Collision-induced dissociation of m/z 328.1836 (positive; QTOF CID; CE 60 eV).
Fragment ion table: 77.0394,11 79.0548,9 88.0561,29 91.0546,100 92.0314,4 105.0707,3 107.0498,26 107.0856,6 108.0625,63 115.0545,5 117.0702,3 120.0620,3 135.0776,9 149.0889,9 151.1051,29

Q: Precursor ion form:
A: [M+H]+
Q: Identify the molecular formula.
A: C16H23F2N3O2
Q: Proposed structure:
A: CCOc1ccccc1CNC(=O)N1CCN(CC(F)F)CC1
